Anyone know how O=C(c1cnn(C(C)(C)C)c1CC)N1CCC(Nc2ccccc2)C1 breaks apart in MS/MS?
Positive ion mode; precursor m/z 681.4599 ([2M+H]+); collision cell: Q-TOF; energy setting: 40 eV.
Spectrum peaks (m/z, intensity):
123.055 (36, C6H7N2O+), 163.123 (9, C10H15N2+), 179.118 (100, C10H15N2O+), 285.171 (76, C16H21N4O+), 341.234 (88, C20H29N4O+)
Collision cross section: 263.9
